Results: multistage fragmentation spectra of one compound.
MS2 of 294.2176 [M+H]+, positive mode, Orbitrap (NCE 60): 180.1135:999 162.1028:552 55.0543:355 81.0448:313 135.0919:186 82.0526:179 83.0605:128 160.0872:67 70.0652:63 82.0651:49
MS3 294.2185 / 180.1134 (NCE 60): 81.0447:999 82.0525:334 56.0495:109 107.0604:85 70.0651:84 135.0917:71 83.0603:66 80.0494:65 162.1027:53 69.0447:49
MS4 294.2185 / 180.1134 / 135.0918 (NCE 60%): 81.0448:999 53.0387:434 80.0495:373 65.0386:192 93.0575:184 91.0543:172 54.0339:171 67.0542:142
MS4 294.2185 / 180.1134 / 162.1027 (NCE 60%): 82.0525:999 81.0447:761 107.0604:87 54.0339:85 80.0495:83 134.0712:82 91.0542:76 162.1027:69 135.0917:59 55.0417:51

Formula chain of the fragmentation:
C16H28N3O2+, minus C7H14O gives C9H14N3O+, minus CH3NO gives C8H11N2+
C16H28N3O2+, minus C7H14O gives C9H14N3O+, minus H2O gives C9H12N3+
formula: C16H27N3O2
smiles: CC1CCC(n2cnc(CC(CCCN)C(=O)O)c2)CC1
